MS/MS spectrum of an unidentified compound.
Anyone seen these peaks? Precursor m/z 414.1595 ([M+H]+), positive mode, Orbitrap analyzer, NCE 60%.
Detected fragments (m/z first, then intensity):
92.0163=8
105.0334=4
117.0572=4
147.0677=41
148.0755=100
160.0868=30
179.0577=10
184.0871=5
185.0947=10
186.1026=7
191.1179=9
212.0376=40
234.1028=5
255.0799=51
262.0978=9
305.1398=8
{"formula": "C20H23N5O3S", "smiles": "c1cc(C(=O)NCCn2nc(-c3cccnc3)cc2C)ccc1S(=O)(=O)N(C)C"}
